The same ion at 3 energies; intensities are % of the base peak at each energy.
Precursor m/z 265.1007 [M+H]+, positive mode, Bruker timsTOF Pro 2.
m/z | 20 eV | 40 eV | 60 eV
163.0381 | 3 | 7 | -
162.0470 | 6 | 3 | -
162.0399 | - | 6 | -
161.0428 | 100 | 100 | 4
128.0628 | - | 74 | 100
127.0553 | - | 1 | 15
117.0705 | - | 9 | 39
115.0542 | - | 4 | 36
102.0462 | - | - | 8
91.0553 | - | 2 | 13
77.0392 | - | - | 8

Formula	C13H16N2O2S
Smiles	CC(NC(=O)NCCO)c1csc2ccccc12
